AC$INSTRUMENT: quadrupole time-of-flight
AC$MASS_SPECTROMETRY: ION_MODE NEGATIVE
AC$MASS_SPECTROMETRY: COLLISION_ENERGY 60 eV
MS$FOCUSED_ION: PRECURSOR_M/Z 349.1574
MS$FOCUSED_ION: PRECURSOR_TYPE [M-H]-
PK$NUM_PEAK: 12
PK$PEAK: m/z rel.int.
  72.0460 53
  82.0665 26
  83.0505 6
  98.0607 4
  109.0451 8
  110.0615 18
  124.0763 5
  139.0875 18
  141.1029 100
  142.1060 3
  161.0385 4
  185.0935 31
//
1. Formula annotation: C18H23FN2O4
2. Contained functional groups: carboxylic acid, amide, benzene ring, piperidine, aryl fluoride
3. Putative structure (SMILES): N1(C(=O)CCCc2ccc(F)cc2)CC(C(=O)NC)CCC1C(=O)O
